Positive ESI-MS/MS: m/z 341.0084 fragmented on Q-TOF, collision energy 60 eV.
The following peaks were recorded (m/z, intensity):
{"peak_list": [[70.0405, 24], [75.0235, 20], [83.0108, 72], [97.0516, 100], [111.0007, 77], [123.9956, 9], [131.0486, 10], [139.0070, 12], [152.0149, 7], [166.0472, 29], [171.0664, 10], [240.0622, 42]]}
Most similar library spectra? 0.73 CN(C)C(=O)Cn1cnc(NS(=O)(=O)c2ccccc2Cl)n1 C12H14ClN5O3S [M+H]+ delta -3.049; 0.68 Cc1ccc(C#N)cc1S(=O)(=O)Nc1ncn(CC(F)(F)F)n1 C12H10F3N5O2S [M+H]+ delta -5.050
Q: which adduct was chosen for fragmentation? [M+H]+
Neutral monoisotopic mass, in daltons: 340.0009
So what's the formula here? C10H8ClF3N4O2S
Which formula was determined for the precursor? C10H9ClF3N4O2S+
Sum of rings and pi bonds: 7
Give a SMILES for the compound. O=S(=O)(Nc1ncn(CC(F)(F)F)n1)c1ccc(Cl)cc1
